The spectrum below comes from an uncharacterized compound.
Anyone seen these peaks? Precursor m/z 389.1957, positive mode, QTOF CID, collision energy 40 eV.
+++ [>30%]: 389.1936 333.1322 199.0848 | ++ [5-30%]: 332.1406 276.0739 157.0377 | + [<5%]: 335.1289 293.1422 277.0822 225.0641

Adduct [M+Na]+ -> M = 389.1957 - 22.9892 = 366.2065 Da
41 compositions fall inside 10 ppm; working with C21H26N4O2 (+2.5 ppm; RDBE 11).
Formulas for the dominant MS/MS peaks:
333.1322 C17H18N4NaO2+, loss of butene (C4H8)
332.1406 C20H18N3O2+, loss of CH8NNa
276.0739 C14H11N3NaO2+, loss of C7H15N
199.0848 C10H12N2NaO+, loss of C11H14N2O
157.0377 C7H6N2NaO+, loss of C14H20N2O
Compound: CC(C)(C)n1nc(C(=O)Nc2ccccc2C(=O)NC2CC2)cc1C1CC1; Formula: C21H26N4O2
